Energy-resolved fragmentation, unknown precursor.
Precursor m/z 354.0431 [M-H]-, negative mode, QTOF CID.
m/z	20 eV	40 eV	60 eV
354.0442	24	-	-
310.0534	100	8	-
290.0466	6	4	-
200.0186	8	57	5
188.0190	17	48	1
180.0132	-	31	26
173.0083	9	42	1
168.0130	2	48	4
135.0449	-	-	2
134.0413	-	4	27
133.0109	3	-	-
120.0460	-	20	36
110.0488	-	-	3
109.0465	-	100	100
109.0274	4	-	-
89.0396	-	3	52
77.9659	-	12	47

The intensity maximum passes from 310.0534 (C12H12F4NO2S-) at low energy to 109.0465 (C4H7F2O-) at high energy.
fragments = 310.0534 C12H12F4NO2S-; 200.0186 C8H7FNO2S-; 188.0190 C7H7FNO2S-; 173.0083 C7H6FO2S-; 168.0130 C7H6NO2S-; 109.0465 C4H7F2O-; 89.0396 C7H5-; 77.9659 NO2S-
formula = C13H13F4NO4S
smiles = Cc1cccc(S(=O)(=O)N2CC(C(=O)O)C(C(F)(F)F)C2)c1F
